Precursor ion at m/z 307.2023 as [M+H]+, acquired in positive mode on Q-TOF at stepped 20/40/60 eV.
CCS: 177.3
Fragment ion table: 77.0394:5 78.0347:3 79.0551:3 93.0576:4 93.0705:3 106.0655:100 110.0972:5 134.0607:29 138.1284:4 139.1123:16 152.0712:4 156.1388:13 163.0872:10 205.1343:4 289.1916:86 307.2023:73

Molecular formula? C17H26N2O3. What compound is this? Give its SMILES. CC(C)(CNC(=O)CCc1ccncc1)C1(O)CCCOC1.
